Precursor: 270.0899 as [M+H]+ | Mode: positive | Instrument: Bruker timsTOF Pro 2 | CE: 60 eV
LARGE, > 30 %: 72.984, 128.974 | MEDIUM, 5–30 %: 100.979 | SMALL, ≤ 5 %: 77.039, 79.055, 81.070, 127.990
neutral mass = 269.0819
candidate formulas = C6H16ClN7OS (+0.2 ppm), C9H17F2N3S2 (-2.1 ppm), C13H16ClNO3 (+2.8 ppm), C9H20NO4PS (-9.1 ppm), C14H11N3O3 (+9.6 ppm); 26 CHNOPSFCl formulas within 10 ppm
formula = C13H16ClNO3
fragments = 128.974 C5H2ClO2+; 127.990 C5H3ClNO+; 100.979 C4H2ClO+; 79.055 C6H7+; 72.984 C3H2Cl+
smiles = O=C(c1ccc(Cl)o1)N1CCOC2CCCCC21
